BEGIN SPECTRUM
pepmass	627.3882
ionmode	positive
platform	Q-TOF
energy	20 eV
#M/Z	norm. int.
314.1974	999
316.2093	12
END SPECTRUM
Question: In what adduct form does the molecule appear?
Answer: [2M+H]+
Question: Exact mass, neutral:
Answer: 313.1903
Question: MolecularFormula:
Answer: C17H23N5O
Question: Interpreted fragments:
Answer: 314.1974 C17H24N5O+
Question: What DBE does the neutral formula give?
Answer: 9
